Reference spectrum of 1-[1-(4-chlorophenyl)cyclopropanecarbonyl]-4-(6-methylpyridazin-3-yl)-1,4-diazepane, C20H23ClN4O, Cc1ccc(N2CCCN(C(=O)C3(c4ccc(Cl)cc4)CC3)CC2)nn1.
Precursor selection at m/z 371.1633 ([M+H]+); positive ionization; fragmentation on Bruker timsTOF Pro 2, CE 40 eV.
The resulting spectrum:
strong (>30%): 151.032 [C9H8Cl+]
medium (5-30%): 115.055 [C9H7+] 116.063 [C9H8+] 371.164 [C20H24ClN4O+]
weak (<5%): 150.104 179.027 [C10H8ClO+] 193.145 [C10H17N4+] 236.085 [C13H15ClNO+]
Collision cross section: 176.9
